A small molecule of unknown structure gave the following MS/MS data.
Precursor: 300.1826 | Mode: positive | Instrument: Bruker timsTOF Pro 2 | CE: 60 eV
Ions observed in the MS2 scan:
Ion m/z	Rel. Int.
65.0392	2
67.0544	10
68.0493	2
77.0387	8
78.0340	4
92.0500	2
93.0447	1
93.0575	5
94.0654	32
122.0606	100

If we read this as [M+H]+, the neutral should be 300.1826 - 1.0073 = 299.1753 Da.
Taking C16H21N5O from the 16 candidates at 10 ppm (+2.4 ppm error, RDBE 9).
Reading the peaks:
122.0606 C7H8NO+, loss of C9H14N4
94.0654 C6H8N+, loss of C10H14N4O
93.0575 C6H7N+, loss of C10H15N4O
78.0340 C5H4N+, loss of C11H18N4O
77.0387 C6H5+, loss of C10H17N5O
Each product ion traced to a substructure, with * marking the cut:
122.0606 *C(=O)c1ccc(C)n1C
94.0654 *c1ccc(C)n1C
93.0575 *c1ccc(C)n1C
Record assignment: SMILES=C1CC1n1c(CNC(=O)c2ccc(C)n2C)nnc1C1CC1; formula=C16H21N5O
